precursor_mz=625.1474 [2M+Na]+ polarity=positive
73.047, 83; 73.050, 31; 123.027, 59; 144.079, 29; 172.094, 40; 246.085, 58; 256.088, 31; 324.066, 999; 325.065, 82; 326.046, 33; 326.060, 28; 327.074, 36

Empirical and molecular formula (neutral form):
C13H16FNO4S
Identify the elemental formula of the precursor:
C26H32F2N2NaO8S2+
Can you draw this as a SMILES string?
Cc1cc(F)cc(S(=O)(=O)N2CCCC(C(=O)O)C2)c1
MS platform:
Bruker timsTOF Pro 2
Energy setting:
60 eV
Collision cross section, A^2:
234.9
